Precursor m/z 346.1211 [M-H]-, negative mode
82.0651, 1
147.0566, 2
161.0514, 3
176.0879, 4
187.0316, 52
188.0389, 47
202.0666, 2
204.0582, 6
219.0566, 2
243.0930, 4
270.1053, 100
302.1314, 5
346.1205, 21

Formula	C17H18FN3O4
Fragments	270.1053 C15H13FN3O-; 204.0582 C10H7FN3O-; 187.0316 C10H4FN2O-
Smiles	COCC1(C(=O)O)CCCN1C(=O)c1cncn1-c1ccc(F)cc1
Instrument	Bruker timsTOF Pro 2
Collision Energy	20 eV
Ccs	188.9
